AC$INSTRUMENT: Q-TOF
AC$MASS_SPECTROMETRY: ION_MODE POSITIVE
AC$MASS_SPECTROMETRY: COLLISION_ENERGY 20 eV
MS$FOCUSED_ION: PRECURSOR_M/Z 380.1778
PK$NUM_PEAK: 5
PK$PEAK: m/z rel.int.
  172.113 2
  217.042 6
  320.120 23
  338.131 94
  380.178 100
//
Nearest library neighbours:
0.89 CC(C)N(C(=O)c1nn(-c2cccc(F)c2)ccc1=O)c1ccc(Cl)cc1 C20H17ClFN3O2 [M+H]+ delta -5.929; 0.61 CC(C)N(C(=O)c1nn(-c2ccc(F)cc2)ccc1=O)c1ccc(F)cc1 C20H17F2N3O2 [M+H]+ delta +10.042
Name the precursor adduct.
[M+H]+
exact_mass_neutral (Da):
379.1696
Which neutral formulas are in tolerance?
C19H23F2N3O3 (-0.6 ppm), C22H22FN3O2 (+2.4 ppm), C18H18FN9 (+9.5 ppm), C11H26N9O2PS (+9.9 ppm); 77 CHNOPSFCl formulas within 10 ppm
Give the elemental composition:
C22H22FN3O2
Assigned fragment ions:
338.131 C19H17FN3O2+; 320.120 C19H15FN3O+; 217.042 C11H6FN2O2+
Neutral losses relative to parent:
C3H6 (propene) to 338.131
Top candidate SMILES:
CCc1ccc(N(C(=O)c2nn(-c3ccc(F)cc3)ccc2=O)C(C)C)cc1
